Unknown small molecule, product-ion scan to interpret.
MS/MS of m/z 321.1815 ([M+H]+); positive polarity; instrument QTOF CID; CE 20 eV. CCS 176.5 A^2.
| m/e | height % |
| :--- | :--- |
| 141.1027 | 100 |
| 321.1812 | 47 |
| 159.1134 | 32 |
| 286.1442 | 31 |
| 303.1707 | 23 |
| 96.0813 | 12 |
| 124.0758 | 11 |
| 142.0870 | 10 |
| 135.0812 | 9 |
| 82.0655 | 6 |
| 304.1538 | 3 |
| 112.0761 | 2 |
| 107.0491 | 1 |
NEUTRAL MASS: 320.1736
FORMULA: C17H24N2O4
SMILES: CCOc1ccc(CC(=O)N2CCCC(O)(CC(N)=O)C2)cc1
